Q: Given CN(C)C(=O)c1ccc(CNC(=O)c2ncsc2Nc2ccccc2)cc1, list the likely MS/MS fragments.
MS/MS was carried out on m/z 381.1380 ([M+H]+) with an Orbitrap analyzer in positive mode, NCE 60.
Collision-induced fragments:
(90.0461 m/z, 7) <C7H6+>
(91.0539 m/z, 16) <C7H7+>
(103.0539 m/z, 7) <C8H7+>
(105.0695 m/z, 33)
(106.0648 m/z, 7) <C7H8N+>
(118.0410 m/z, 30)
(131.0489 m/z, 12) <C9H7O+>
(134.0961 m/z, 100) <C9H12N+>
(162.0913 m/z, 7) <C10H12NO+>
(169.0396 m/z, 11) <C10H5N2O+>
(187.0503 m/z, 11) <C10H7N2O2+>
(203.0274 m/z, 30) <C10H7N2OS+>
